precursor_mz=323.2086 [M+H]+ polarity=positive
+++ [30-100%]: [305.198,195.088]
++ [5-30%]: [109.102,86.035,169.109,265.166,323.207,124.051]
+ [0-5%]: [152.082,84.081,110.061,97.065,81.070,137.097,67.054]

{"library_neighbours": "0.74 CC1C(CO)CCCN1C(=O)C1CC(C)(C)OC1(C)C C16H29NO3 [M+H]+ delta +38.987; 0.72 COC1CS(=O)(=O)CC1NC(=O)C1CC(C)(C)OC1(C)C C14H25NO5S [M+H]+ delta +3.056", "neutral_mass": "322.2005", "formula": "C16H26N4O3", "diagnostic_ions": "84.081 = tetrahydropyridinium (piperidine type)", "rdbe": "6", "smiles": "CC1(C)CC(C(=O)N2CCC(n3cn[nH]c3=O)CC2)C(C)(C)O1", "instrument": "Bruker timsTOF Pro 2", "collision_energy": "stepped 20/40/60 eV", "ccs": "175.1"}
